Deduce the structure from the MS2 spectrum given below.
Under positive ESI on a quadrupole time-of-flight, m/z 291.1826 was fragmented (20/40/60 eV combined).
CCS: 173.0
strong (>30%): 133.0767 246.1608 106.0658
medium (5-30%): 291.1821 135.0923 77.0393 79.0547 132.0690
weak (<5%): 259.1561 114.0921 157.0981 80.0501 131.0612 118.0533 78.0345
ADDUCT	[M+H]+
FORMULA	C15H22N4O2
GROUPS	amide, methoxy, tertiary amine, pyrrolidine, pyrimidine
SMILES	C1CCC(COC)(C(N)=O)N1Cc1cnc(C2CC2)nc1
